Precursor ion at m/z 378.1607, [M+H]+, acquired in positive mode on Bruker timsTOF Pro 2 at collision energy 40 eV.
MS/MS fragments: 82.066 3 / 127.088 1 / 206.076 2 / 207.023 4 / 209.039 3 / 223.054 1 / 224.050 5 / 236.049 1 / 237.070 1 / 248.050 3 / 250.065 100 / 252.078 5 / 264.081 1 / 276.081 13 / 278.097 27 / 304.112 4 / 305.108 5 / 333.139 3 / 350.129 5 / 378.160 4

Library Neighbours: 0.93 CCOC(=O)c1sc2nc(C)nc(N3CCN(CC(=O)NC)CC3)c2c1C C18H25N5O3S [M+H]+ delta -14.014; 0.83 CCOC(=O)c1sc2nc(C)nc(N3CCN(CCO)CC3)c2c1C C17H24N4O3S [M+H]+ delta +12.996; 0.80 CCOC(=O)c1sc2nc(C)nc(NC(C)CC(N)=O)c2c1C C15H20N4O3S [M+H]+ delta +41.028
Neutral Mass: 377.1522
Candidate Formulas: C17H21ClFN7 (+0.9 ppm), C13H22F2N7O2P (-1.7 ppm), C24H24ClNO (-3.2 ppm), C17H23N5O3S (+3.3 ppm), C13H25F2NO9 (+9.8 ppm); 94 CHNOPSFCl formulas within 10 ppm
Formula: C17H23N5O3S
Fragments: 278.097 C13H16N3O2S+, 276.081 C13H14N3O2S+, 250.065 C11H12N3O2S+
Smiles: CCOC(=O)c1sc2nc(C)nc(N3CCN(CC(N)=O)CC3)c2c1C
